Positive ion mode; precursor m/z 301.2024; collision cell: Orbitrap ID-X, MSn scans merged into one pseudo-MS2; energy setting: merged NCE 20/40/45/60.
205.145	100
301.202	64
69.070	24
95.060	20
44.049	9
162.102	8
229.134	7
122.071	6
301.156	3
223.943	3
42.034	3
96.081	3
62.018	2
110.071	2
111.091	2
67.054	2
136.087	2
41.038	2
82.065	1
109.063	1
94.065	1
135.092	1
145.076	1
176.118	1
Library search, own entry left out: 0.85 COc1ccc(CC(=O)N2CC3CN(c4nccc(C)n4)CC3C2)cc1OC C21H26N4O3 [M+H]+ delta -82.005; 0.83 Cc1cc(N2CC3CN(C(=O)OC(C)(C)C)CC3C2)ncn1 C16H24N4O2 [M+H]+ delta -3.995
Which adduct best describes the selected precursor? [M+H]+
What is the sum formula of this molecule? C17H24N4O
Fragment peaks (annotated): 205.145 C11H17N4+; 95.060 C5H7N2+; 69.070 C5H9+
Resolved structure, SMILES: Cc1cc(N2CC3CN(C(=O)C4CCCC4)CC3C2)ncn1
